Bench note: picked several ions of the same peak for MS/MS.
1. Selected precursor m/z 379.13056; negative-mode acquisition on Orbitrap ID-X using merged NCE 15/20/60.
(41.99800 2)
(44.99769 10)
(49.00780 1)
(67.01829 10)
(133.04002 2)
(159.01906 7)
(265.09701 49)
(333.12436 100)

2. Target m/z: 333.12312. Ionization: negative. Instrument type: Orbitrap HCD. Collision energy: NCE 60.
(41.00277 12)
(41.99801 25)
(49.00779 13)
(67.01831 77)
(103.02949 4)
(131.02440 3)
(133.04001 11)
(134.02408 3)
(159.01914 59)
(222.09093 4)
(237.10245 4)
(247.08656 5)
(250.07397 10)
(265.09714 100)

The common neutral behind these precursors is 334.1324 from 379.13056 as [M+HCOO]-; 334.1304 from 333.12312 as [M-H]-.
{"formula": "C20H18N2O3", "fragments": "from the [M+HCOO]- precursor, 333.12436 C20H17N2O3-, 265.09701 C16H13N2O2-, 67.01829 C4H3O-", "smiles": "CCc1ccc(C(=O)Nc2cccc(NC(=O)c3ccco3)c2)cc1"}
